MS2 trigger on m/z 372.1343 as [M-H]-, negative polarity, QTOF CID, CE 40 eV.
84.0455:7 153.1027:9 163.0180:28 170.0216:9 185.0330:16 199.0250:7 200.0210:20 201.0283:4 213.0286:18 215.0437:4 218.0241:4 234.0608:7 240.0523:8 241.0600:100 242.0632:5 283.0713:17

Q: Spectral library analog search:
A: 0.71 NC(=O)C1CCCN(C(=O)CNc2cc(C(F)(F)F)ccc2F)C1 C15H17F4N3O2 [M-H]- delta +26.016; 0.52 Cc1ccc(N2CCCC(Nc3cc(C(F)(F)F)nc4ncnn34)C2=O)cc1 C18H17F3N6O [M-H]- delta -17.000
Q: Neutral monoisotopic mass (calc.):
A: 373.1413
Q: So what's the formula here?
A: C17H19F4N3O2
Q: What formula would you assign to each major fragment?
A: 213.0286 C9H4F3N2O-, 185.0330 C8H4F3N2-, 163.0180 C7H3F4-
Q: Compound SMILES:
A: O=C(CNc1cc(C(F)(F)F)ccc1F)N1CCN(C(=O)C2CC2)CC1
